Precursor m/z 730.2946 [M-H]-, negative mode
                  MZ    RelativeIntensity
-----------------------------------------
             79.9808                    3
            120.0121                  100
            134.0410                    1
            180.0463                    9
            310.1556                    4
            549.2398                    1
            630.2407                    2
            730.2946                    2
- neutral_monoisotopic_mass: 731.3000
- Identify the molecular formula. C35H46FN5O9S
- Main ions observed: 180.0463 C9H7FNO2-, 120.0121 C3H6NO2S-
- Please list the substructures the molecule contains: amide; lactam; sulfonamide; carbamate; benzene ring; pyrrolidine; aryl fluoride
- Name: Danoprevir
- Enter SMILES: CC(C)(C)OC(=O)NC1CCCCCC=CC2CC2(C(=O)NS(=O)(=O)C2CC2)NC(=O)C2CC(OC(=O)N3Cc4cccc(F)c4C3)CN2C1=O
- MS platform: Orbitrap ID-X
- CE: NCE 30%
